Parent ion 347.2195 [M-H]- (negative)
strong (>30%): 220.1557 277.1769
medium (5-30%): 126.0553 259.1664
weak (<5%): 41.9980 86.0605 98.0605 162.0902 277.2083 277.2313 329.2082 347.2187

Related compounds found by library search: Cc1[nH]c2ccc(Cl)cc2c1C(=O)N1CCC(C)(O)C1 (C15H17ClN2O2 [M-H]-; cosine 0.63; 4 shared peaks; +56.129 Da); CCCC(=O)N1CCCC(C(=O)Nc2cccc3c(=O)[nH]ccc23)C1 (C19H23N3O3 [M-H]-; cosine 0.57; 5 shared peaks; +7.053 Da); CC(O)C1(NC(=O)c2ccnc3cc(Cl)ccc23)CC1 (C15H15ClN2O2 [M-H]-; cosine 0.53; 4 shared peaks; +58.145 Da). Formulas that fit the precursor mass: C17H36N2OS2 (-0.4 ppm), C22H30F2O (+0.9 ppm), C17H28N6O2 (-1.7 ppm), C19H31F3O2 (-2.4 ppm), C19H37ClOS (+4.1 ppm); 12 CHNOPSFCl formulas within 5 ppm. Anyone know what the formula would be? C17H28N6O2. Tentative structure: CCCC(=O)NCC(=O)Nc1c(C)nc(N2CCN(C)CC2)nc1C. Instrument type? Orbitrap ID-X. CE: 45% (normalized).
